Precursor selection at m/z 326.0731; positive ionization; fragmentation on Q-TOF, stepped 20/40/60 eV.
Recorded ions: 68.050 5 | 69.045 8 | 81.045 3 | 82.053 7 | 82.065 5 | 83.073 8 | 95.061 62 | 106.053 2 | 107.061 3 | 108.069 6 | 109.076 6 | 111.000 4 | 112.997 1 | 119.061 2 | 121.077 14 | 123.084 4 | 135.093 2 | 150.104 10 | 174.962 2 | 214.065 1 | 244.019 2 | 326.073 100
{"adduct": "[M+H]+", "neutral_mass": "325.0652", "precursor_ion": "C14H17ClN3O2S+", "formula": "C14H16ClN3O2S", "rdbe": "8", "groups": "sulfonamide, benzene ring, piperidine, imidazole, aryl chloride", "smiles": "O=S(=O)(c1ccccc1Cl)N1CCCC(c2ncc[nH]2)C1"}
